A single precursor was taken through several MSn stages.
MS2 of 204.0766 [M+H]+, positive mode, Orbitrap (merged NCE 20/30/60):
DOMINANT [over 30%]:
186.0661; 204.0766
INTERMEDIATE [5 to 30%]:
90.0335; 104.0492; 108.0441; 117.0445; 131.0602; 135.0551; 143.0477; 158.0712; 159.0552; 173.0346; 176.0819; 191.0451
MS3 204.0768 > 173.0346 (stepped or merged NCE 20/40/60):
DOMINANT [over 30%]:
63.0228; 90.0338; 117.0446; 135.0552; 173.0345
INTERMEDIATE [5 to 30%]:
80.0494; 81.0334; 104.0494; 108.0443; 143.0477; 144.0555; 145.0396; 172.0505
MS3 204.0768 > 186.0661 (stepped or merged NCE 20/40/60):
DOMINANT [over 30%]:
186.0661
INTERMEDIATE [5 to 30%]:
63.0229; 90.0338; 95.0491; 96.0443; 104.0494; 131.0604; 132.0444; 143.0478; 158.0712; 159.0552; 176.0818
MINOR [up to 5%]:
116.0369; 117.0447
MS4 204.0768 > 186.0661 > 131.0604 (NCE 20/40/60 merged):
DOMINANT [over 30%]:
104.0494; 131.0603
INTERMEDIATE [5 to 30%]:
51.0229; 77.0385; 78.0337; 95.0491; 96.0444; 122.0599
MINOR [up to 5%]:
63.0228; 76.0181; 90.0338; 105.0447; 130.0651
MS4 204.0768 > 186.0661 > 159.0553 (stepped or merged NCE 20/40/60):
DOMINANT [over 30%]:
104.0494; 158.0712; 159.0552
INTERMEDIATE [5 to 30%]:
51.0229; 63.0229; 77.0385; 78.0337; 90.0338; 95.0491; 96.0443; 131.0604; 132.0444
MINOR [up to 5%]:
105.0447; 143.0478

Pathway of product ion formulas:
C10H10N3O2+ -(CH5N)-> C9H5N2O2+
C10H10N3O2+ -(H2O)-> C10H8N3O+ -(C2HNO)-> C8H7N2+
C10H10N3O2+ -(H2O)-> C10H8N3O+ -(CHN)-> C9H7N2O+
formula	C10H9N3O2
smiles	C(=O)(O)c1cccnc1-c1cnn(C)c1
